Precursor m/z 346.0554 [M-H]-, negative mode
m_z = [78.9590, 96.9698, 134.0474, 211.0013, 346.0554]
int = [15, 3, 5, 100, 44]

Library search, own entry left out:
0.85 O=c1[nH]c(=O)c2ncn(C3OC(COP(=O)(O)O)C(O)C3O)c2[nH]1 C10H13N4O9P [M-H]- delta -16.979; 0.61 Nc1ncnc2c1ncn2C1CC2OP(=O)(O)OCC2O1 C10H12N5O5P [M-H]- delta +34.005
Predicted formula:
C10H14N5O7P
Which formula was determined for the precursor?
C10H13N5O7P-
What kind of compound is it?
Nucleosides, nucleotides, and analogues / Ribonucleoside 3'-phosphates
npclassifier:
Carbohydrates / Nucleosides / Purine nucleos(t)ides
functional_groups:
alcohol, phosphate, imidazole, pyrimidine
Compound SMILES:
Nc1ncnc2c1ncn2C1OC(CO)C(OP(=O)(O)O)C1O
Common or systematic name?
3'-Adenylic acid
What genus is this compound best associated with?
Homo
MS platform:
Orbitrap ID-X
CE:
20% (normalized)
